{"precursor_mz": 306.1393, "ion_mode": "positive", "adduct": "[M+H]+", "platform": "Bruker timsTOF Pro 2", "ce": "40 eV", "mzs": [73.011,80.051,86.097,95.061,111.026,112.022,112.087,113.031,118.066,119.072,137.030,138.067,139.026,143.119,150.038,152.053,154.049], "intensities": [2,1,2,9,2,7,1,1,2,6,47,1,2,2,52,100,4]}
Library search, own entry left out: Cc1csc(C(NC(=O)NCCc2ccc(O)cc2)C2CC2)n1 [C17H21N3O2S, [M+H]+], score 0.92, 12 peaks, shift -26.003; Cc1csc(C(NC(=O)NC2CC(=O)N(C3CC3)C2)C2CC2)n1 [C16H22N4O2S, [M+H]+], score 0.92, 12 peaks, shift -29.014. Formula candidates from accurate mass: C19H16FN3 (-2.6 ppm), C14H19N5OS (+3.3 ppm), C16H17F2N3O (-6.4 ppm), C13H23NO5S (+7.6 ppm), C18H21ClFN (-8.6 ppm); 27 CHNOPSFCl formulas within 10 ppm. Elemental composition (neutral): C14H19N5OS. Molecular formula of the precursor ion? C14H20N5OS+. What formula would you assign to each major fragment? 152.053 C8H10NS+; 150.038 C8H8NS+; 137.030 C7H7NS+; 112.022 C5H6NS+; 95.061 C5H7N2+. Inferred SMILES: Cc1csc(C(NC(=O)NCc2ccnn2C)C2CC2)n1.
